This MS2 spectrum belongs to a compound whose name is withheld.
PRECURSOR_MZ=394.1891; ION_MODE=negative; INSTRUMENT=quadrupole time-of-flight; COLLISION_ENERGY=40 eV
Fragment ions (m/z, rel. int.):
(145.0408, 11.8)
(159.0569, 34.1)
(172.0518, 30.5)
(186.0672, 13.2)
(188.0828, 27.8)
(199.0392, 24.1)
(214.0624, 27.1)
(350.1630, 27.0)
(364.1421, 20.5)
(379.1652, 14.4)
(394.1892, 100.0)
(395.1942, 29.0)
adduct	[M-H]-
neutral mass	395.1957
formula	C21H25N5O3
rdbe	12
groups	amide; benzene ring; pyrazole; pyrimidine
smiles	CCn1nc2c(c1C(=O)N(C)Cc1nc3ccccc3c(=O)[nH]1)CC(C)OC2C
